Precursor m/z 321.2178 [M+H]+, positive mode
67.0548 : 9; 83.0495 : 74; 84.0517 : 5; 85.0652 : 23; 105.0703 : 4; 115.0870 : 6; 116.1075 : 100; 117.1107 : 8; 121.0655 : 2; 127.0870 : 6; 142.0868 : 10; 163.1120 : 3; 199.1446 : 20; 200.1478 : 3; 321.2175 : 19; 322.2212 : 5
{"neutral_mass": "320.2100", "candidate_formulas": "C18H28N2O3 (+1.7 ppm), C16H33O4P (-3.5 ppm), C11H25FN8O2 (+6.5 ppm), C13H26F2N6O (-9.7 ppm); 15 CHNOPSFCl formulas within 10 ppm", "formula": "C18H28N2O3", "precursor_ion": "C18H29N2O3+", "fragments": "199.1446 C10H19N2O2+; 142.0868 C7H12NO2+; 127.0870 C6H11N2O+; 116.1075 C6H14NO+; 115.0870 C5H11N2O+; 85.0652 C5H9O+; 83.0495 C5H7O+; 67.0548 C5H7+", "smiles": "Cc1cccc(C)c1OCC(C)NC(=O)N(C)C1CCOCC1", "name": "3-[1-(2,6-dimethylphenoxy)propan-2-yl]-1-methyl-1-(oxan-4-yl)urea", "instrument": "Bruker timsTOF Pro 2", "collision_energy": "20/40/60 eV combined", "ccs": "182.3"}
